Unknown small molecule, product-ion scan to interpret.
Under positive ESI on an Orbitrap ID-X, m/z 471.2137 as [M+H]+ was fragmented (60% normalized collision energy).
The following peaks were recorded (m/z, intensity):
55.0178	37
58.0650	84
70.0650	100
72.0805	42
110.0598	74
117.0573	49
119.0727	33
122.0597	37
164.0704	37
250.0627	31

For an [M+H]+ ion, the uncharged species has mass 471.2137 - 1.0073 = 470.2064 Da.
Candidates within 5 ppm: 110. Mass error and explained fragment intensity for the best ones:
C26H26N6O3 -0.5 ppm, 100%
C17H28FN10O3P -0.7 ppm, 100%
C23H30ClF3N4O +0.8 ppm, 100%
C18H28ClFN10O2 -1.1 ppm, 100%
C21H27ClN10O +1.4 ppm, 100%
Equal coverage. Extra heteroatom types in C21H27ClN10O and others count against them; C26H26N6O3 stands (-0.5 ppm, RDBE 17).
Main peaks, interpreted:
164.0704 C9H10NO2+, loss of C17H17N5O
122.0597 C7H8NO+, loss of C19H19N5O2
119.0727 C8H9N+, loss of C18H18N5O3
117.0573 C8H7N+, loss of C18H20N5O3
110.0598 C6H8NO+, loss of C20H19N5O2
72.0805 C4H10N+, loss of C22H17N5O3
70.0650 C4H8N+, loss of C22H19N5O3
58.0650 C3H8N+, loss of C23H19N5O3
55.0178 C3H3O+, loss of C23H24N6O2
Suggested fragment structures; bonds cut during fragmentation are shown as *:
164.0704 *Oc1cccc(NC(=O)C=C)c1
122.0597 *C(=O)Nc1cccc(*)c1
110.0598 *Nc1cccc(O*)c1
55.0178 *C(=O)C=C
Which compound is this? Poseltinib, C26H26N6O3, SMILES c12occc1nc(Nc1ccc(N3CCN(C)CC3)cc1)nc2Oc1cccc(NC(=O)C=C)c1.
